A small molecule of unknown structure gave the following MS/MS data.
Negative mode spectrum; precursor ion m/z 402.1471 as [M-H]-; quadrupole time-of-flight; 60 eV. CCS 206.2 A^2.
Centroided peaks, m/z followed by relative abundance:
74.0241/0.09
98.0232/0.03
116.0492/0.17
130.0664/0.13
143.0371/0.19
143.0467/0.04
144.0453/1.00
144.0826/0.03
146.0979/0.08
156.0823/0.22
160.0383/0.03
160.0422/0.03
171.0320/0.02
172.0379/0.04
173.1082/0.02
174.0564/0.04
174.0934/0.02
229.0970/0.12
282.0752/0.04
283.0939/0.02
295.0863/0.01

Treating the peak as [M-H]- leaves a neutral of 402.1471 + 1.0073 = 403.1544 Da.
The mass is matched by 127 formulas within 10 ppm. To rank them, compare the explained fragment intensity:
C16H27ClN5O3P +0.9 ppm, 99%
C23H21N3O4 +2.9 ppm, 99%
C21H26NO5P -1.2 ppm, 98%
Rather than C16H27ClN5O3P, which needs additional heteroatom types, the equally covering C23H21N3O4 is selected (+2.9 ppm, RDBE 15).
Key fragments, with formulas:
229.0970 C13H13N2O2-, loss of C10H7NO2
174.0564 C10H8NO2-, loss of C13H12N2O2
156.0823 C11H10N-, loss of C12H10N2O4
146.0979 C10H12N-, loss of C13H8N2O4
144.0453 C9H6NO-, loss of C14H14N2O3
130.0664 C9H8N-, loss of C14H12N2O4
116.0492 C8H6N-, loss of C15H14N2O4
98.0232 C4H4NO2-, loss of C19H16N2O2
74.0241 C2H4NO2-, loss of C21H16N2O2
Fragment-to-structure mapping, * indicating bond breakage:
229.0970 *N1CC(CC2COCC(=O)N2)c2ccccc21
174.0564 *C(=O)c1c[nH]c(=O)c2ccccc12
144.0453 *c1c[nH]c(=O)c2ccccc12
130.0664 *CC1CN(*)c2ccccc21
Spectrum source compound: O=C1COCC(CC2CN(C(=O)c3c[nH]c(=O)c4ccccc34)c3ccccc32)N1, C23H21N3O4.
